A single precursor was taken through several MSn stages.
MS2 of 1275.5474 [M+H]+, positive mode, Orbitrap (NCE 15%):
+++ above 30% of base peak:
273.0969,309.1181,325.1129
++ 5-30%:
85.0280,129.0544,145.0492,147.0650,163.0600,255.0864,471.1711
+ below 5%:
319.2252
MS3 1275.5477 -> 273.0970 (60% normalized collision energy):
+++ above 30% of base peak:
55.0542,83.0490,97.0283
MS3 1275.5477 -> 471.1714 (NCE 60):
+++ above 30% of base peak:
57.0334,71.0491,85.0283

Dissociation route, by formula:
C56H91O32+ -(C38H60O18)-> C18H31O14+
1. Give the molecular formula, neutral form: C56H90O32
2. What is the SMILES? C=C1CC23CCC4C(C)(C(=O)OC5OC(CO)C(O)C(OC6OC(CO)C(O)C(O)C6O)C5OC5OC(C)C(O)C(O)C5O)CCCC4(C)C2CCC1(OC1OC(CO)C(O)C(OC2OC(CO)C(O)C(O)C2O)C1OC1OC(CO)C(O)C(O)C1O)C3
3. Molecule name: Rebaudioside n
